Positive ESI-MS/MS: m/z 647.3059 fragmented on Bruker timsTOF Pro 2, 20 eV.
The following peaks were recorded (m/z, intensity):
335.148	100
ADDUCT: [2M+Na]+
FORMULA: C17H20N4O2
